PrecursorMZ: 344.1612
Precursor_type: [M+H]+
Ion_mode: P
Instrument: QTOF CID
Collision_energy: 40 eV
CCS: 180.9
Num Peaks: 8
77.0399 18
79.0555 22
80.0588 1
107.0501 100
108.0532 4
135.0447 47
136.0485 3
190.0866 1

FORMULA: C18H21N3O4
SMILES: CC1OCCN(C(=O)c2ccoc2C2CC2)C1c1nc(C2CC2)no1
